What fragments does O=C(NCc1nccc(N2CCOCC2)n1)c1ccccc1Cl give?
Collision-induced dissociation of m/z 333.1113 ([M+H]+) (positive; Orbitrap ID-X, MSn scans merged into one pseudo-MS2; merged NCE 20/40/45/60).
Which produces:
    50.0151   2
    51.0229   4
    53.0021   3
    66.0337   3
    74.0150   9
    75.0228   60
    84.9838   5
    86.0598   19
    93.0334   4
    93.0446   6
    94.0412   3
    110.9995   10
    124.0755   3
    129.0100   22
    138.9944   80
    139.0055   38
    178.0975   16
    315.1007   26
    333.1110   100
